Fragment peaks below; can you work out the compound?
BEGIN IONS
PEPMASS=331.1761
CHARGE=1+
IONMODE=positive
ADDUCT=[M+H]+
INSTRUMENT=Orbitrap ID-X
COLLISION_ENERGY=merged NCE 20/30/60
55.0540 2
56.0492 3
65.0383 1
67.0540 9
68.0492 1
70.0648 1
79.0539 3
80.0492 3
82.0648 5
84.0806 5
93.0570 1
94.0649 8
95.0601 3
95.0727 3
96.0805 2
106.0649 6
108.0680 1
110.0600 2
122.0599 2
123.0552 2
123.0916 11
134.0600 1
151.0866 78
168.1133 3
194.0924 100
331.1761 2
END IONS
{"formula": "C17H22N4O3", "smiles": "C1CN(C(=O)Nc2cc(C)ccc2OC)CCC1c1cc(N)on1", "name": "4-(5-AMINO-1,2-OXAZOL-3-YL)-N-(2-METHOXY-5-METHYLPHENYL)PIPERIDINE-1-CARBOXAMIDE"}
